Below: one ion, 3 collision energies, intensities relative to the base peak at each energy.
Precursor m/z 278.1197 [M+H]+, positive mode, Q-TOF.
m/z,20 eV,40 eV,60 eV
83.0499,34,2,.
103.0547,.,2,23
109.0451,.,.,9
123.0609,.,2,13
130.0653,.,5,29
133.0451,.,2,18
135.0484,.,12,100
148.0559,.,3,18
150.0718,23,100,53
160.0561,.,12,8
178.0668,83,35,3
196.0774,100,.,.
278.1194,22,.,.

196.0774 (C10H11FNO2+) dominates at low energy and 135.0484 (C8H6FN+) at high energy.
Q: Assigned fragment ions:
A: 196.0774 C10H11FNO2+, 178.0668 C10H9FNO+, 160.0561 C10H7FN+, 150.0718 C9H9FN+, 148.0559 C9H7FN+, 135.0484 C8H6FN+, 133.0451 C9H6F+, 130.0653 C9H8N+
Q: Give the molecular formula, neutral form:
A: C15H16FNO3
Q: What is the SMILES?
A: O=C(O)C1Cc2cc(F)ccc2N(C(=O)C2CCC2)C1
